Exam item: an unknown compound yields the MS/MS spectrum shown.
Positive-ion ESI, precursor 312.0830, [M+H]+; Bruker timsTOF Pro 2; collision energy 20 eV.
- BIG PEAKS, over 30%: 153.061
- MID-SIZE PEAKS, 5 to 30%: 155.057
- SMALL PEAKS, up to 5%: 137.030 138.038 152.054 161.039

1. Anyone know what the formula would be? C13H17N3O2S2
2. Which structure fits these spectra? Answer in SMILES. CCn1cc(S(=O)(=O)N(C)c2ccccc2SC)cn1
